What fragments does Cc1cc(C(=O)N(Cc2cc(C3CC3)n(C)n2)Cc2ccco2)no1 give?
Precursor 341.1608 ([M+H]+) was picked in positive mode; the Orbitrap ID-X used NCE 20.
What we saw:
215.1181 100
81.0333 65
135.0915 36
187.1230 18
203.1180 6
341.1609 4
